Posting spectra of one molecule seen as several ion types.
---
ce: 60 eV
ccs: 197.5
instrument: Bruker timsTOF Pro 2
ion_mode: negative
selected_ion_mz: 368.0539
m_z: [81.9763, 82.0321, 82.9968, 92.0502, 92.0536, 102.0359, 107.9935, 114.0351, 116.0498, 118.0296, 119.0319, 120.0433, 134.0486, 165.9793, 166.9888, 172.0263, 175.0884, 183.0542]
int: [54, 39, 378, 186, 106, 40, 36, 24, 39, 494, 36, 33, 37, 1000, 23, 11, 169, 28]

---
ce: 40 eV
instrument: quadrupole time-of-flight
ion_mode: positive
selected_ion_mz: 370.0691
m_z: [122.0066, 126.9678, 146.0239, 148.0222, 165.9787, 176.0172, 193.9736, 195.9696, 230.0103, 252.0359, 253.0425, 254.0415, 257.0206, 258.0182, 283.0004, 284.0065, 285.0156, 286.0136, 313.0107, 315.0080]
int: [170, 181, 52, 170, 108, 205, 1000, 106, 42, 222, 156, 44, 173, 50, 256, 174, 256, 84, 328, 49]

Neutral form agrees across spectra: 369.0612 from 368.0539 as [M-H]-, 369.0618 from 370.0691 as [M+H]+.
Formula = C18H15N3O2S2
Fragments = from the [M-H]- precursor, 175.0884 C10H11N2O-; 165.9793 C7H4NS2-; 118.0296 C7H4NO-; 92.0502 C6H6N-; 82.9968 C4H3S-
Smiles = O=C(NC1CC1)c1cccc(NC(=O)c2csc(-c3cccs3)n2)c1
